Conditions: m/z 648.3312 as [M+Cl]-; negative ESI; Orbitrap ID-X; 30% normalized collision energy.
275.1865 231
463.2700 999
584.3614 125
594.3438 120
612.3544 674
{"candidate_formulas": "C36H47N5O4 (-1.6 ppm), C27H49FN9O4P (-1.8 ppm), C32H56Cl2F3NO2 (-3.6 ppm), C24H52F4N5O6P (+4.3 ppm), C24H51N7O11 (-4.7 ppm); 125 CHNOPSFCl formulas within 5 ppm", "formula": "C36H47N5O4", "fragments": "612.3544 C36H46N5O4-, 594.3438 C36H44N5O3-, 584.3614 C35H46N5O3-, 463.2700 C27H35N4O3-, 275.1865 C15H23N4O-", "class": "Amino acids, peptides, and analogues", "smiles": "CC(C)(C)NC(=O)C1CN(Cc2cccnc2)CCN1CC(O)CC(Cc1ccccc1)C(=O)NC1c2ccccc2CC1O", "name": "indinavir"}
